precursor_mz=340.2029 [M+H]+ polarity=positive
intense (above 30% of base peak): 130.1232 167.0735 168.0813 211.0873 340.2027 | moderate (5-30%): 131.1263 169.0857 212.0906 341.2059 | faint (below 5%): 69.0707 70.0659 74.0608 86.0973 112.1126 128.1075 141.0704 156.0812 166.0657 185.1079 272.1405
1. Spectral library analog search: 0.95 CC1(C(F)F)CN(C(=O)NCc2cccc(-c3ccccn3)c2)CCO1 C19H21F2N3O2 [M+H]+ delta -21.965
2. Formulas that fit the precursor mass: C20H25N3O2 (+2.8 ppm), C10H23F2N9O2 (+4.0 ppm), C10H29N9S2 (-9.2 ppm); 29 CHNOPSFCl formulas within 10 ppm
3. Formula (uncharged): C20H25N3O2
4. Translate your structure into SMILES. CCC1(C)CN(C(=O)NCc2cccc(-c3ccccn3)c2)CCO1
5. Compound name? 2-ethyl-2-methyl-N-{[3-(pyridin-2-yl)phenyl]methyl}morpholine-4-carboxamide
6. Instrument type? Bruker timsTOF Pro 2
7. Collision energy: 20/40/60 eV combined
8. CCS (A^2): 180.0
